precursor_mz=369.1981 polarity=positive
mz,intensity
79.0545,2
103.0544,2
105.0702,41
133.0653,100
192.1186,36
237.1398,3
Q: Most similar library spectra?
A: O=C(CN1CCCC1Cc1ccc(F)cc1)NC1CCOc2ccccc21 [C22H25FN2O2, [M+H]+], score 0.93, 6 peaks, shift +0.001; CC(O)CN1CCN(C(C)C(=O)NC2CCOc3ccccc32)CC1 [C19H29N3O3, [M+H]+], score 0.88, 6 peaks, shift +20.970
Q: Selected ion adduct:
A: [M+H]+
Q: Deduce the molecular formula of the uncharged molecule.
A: C22H25FN2O2
Q: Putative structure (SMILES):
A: O=C(CN1CCCC1Cc1cccc(F)c1)NC1CCOc2ccccc21
Q: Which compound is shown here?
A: N-(3,4-dihydro-2H-1-benzopyran-4-yl)-2-{2-[(3-fluorophenyl)methyl]pyrrolidin-1-yl}acetamide
Q: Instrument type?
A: Bruker timsTOF Pro 2
Q: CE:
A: 40 eV
Q: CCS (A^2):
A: 189.2
